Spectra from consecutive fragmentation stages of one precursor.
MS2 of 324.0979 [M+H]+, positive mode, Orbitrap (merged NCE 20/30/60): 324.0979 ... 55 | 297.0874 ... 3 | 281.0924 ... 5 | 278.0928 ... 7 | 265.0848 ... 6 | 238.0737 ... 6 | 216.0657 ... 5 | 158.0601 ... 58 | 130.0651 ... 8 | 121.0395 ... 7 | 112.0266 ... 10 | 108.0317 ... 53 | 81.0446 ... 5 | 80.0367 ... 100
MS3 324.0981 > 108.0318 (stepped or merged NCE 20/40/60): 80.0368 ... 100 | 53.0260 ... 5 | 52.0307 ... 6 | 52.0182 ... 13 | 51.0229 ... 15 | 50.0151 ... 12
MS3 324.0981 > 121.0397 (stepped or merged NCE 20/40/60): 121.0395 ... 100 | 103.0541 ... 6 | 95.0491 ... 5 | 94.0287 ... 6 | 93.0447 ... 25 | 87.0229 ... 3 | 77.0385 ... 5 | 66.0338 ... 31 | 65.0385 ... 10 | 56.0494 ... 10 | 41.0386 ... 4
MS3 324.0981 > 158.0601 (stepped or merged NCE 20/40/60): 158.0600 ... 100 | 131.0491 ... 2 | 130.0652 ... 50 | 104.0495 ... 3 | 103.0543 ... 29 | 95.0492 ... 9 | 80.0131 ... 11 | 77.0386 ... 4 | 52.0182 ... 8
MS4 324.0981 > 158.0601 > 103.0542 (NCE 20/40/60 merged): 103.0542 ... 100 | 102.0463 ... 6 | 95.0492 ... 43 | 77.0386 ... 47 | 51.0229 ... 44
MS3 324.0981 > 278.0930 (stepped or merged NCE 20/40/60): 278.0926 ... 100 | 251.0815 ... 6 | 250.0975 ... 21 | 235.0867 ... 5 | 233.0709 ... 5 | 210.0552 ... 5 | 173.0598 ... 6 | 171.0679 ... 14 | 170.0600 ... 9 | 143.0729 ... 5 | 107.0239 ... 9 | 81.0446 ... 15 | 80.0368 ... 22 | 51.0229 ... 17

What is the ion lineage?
C17H14N3O4+ -(C12H10NO3)-> C5H4N2O+
C17H14N3O4+ -(C7H6N2O3)-> C10H8NO+ -(C2HNO)-> C8H7+
C17H14N3O4+ -(CH2O2)-> C16H12N3O2+
{"formula": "C17H13N3O4", "smiles": "O=C(O)COc1ccc(NC(=O)c2ccnnc2)c2ccccc12"}
